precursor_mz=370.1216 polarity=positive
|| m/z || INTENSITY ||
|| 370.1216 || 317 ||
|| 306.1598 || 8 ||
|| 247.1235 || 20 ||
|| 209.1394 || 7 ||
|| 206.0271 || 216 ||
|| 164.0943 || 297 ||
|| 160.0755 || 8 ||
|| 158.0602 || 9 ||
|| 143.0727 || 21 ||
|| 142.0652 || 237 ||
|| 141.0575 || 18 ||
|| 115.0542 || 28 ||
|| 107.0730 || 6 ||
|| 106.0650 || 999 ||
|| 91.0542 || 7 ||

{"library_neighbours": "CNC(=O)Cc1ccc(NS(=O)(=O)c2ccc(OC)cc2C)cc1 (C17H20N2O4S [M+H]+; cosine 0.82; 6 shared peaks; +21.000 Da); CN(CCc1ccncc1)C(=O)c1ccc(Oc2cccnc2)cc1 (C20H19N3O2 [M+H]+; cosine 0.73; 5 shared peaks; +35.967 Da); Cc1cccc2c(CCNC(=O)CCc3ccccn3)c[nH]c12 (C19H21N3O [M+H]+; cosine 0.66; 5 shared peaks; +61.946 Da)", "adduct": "[M+H]+", "formula": "C19H19N3O3S", "rdbe": "12", "smiles": "CNC(=O)Cc1ccc(NS(=O)(=O)c2c(C)ccc3cccnc23)cc1", "instrument": "Orbitrap ID-X", "collision_energy": "merged NCE 20/30/60"}
